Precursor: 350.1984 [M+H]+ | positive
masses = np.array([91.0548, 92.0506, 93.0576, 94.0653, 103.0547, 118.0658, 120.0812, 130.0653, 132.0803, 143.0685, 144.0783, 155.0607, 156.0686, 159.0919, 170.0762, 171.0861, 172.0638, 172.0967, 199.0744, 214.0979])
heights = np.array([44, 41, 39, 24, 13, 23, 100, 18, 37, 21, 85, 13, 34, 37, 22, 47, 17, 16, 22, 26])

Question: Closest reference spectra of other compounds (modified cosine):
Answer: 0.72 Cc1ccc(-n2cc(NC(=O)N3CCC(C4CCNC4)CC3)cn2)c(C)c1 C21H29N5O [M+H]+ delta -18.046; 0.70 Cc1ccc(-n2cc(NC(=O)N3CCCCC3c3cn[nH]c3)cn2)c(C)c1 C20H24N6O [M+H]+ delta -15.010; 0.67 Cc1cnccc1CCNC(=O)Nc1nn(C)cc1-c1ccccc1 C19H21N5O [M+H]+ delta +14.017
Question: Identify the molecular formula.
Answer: C20H23N5O
Question: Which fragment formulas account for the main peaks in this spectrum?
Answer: 159.0919 C10H11N2+; 120.0812 C8H10N+; 93.0576 C6H7N+; 92.0506 C6H6N+; 91.0548 C7H7+
Question: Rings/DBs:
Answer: 12
Question: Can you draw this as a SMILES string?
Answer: Cc1cccc(-n2ncc(NC(=O)NC(C)Cc3cccnc3)c2C)c1
Question: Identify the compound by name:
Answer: 3-[5-methyl-1-(3-methylphenyl)-1H-pyrazol-4-yl]-1-[1-(pyridin-3-yl)propan-2-yl]urea
Question: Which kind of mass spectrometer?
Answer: Bruker timsTOF Pro 2
Question: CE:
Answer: 60 eV
Question: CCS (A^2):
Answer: 194.9
